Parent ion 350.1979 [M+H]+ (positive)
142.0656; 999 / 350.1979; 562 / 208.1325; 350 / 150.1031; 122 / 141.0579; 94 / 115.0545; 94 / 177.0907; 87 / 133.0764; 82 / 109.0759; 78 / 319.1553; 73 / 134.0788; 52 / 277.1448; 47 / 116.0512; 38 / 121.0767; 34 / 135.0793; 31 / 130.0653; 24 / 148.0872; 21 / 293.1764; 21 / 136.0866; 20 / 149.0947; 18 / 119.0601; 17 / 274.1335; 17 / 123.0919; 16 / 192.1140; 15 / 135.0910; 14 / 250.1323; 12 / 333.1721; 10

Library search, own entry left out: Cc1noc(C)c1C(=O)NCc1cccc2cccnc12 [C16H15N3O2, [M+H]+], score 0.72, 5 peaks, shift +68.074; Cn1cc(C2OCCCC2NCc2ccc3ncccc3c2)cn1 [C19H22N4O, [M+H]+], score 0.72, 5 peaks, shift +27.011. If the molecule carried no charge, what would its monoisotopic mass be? 349.1903. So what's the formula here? C20H23N5O. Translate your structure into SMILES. Cc1c(C2C(NCc3ccc4ncccc4c3)CC(=O)N2C)cnn1C. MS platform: Bruker timsTOF Pro 2. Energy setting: stepped 20/40/60 eV. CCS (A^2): 188.7.
